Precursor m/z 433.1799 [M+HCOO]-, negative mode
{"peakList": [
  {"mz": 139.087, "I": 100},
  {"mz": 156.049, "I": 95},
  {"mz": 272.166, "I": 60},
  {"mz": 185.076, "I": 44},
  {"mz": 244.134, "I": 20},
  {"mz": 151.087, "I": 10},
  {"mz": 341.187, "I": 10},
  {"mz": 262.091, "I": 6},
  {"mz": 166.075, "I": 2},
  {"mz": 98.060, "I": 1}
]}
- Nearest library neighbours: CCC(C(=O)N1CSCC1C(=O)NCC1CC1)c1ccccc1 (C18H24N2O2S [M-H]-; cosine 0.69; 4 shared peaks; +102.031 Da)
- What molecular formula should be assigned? C21H28N2O3S
- Exercise: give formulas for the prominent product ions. 185.076 C8H13N2OS-; 156.049 C7H10NOS-; 139.087 C7H11N2O-
- Known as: N-(cyclopropylmethyl)-3-[2-(6-methoxy-1,2,3,4-tetrahydronaphthalen-1-yl)acetyl]-1,3-thiazolidine-4-carboxamide
- What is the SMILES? COc1ccc2c(c1)CCCC2CC(=O)N1CSCC1C(=O)NCC1CC1
- MS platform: Bruker timsTOF Pro 2
- Which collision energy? 40 eV
- CCS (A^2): 201.2
